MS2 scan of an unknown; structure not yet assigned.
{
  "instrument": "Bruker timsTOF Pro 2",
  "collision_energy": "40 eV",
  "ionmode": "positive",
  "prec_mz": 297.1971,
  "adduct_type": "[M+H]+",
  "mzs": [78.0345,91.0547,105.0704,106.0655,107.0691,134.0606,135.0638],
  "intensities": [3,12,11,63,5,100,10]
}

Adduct [M+H]+ -> M = 297.1971 - 1.0073 = 296.1898 Da
Mass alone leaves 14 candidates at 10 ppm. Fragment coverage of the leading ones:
C16H25FN2O2 -0.6 ppm, 93%
C9H25FN8S -2.9 ppm, 54%
C19H24N2O +3.2 ppm, 93%
C16H28N2OS -8.1 ppm, 93%
C12H21FN8 +8.4 ppm, 93%
The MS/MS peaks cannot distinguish C19H24N2O from C12H21FN8. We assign C19H24N2O (+3.2 ppm error, RDBE 9).
Candidate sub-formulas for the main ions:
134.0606 C8H8NO+, loss of C11H17N
106.0655 C7H8N+, loss of C12H17NO
105.0704 C8H9+, loss of C11H16N2O
91.0547 C7H7+, loss of C12H18N2O
78.0345 C5H4N+, loss of C14H21NO
Assigned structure CC(NC(=O)CCc1ccccn1)C(C)(C)c1ccccc1; molecular formula C19H24N2O.
